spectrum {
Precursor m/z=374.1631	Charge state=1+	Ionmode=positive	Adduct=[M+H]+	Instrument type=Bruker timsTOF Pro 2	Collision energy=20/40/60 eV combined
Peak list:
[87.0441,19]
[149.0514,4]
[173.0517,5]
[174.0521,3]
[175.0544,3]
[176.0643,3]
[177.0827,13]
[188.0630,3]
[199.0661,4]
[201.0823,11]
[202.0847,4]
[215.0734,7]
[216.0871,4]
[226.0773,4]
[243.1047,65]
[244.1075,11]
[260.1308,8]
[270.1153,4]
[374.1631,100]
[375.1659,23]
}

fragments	243.1047 C13H12FN4+, 201.0823 C12H10FN2+, 87.0441 C4H7O2+
formula	C18H20FN5O3
smiles	O1CCOC(C(=O)NCCCc2nn(-c3ccc(F)cc3)c(N)c2C#N)C1
